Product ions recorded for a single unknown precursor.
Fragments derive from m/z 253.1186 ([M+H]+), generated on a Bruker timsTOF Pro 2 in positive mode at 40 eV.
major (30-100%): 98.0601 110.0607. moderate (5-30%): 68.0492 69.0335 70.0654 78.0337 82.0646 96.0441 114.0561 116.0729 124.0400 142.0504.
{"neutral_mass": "252.1110", "precursor_ion": "C12H17N2O4+", "fragments": "142.0504 C6H8NO3+; 124.0400 C6H6NO2+; 114.0561 C5H8NO2+; 110.0607 C6H8NO+; 98.0601 C5H8NO+; 96.0441 C5H6NO+; 70.0654 C4H8N+; 69.0335 C4H5O+", "diagnostic_ions": "70.0654 = pyrrolinium (proline/pyrrolidine immonium)", "formula": "C12H16N2O4", "rdbe": "6", "groups": "carboxylic acid, amide, pyrrolidine", "smiles": "N1(C(=O)Cc2c(C)noc2C)CCC(C(=O)O)C1"}
